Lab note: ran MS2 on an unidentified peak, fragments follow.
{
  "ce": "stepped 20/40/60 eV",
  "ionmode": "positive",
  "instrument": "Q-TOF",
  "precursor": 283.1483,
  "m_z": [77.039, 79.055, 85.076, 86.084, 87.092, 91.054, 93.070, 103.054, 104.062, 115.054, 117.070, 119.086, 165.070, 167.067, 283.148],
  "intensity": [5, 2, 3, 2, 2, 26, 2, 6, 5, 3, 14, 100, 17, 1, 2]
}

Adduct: [M+H]+
Formula: C14H22N2O2S
Smiles: Cc1cccc(C(C)N2CCN(S(C)(=O)=O)CC2)c1
Name: 1-methanesulfonyl-4-[1-(3-methylphenyl)ethyl]piperazine
